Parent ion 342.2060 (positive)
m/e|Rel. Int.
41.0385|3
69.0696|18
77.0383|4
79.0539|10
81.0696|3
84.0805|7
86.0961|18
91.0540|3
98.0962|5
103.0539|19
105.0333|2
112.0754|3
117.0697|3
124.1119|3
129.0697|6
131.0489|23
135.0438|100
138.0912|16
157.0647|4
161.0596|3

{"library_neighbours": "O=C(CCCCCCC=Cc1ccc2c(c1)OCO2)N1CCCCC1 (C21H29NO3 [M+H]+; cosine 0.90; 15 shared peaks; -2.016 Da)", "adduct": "[M+H]+", "formula": "C21H27NO3", "fragments": "135.0438 C8H7O2+, 131.0489 C9H7O+, 103.0539 C8H7+", "diagnostic_ions": "84.0805 = tetrahydropyridinium (piperidine type); 77.0383 = phenyl", "np_class": "Alkaloids / Lysine alkaloids / Piperidine alkaloids", "smiles": "c12cc(C=CCCCCC=CC(=O)N3CCCCC3)ccc1OCO2", "name": "Pipernonaline", "main_family": "Piperaceae", "instrument": "Orbitrap ID-X", "collision_energy": "60% (normalized)"}
